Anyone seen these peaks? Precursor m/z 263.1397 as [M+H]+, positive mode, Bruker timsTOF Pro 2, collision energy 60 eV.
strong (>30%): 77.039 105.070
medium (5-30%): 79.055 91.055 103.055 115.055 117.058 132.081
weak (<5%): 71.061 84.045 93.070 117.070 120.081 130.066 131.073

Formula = C14H18N2O3
Smiles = Cc1ccccc1C1C(=O)NCCN1CCC(=O)O
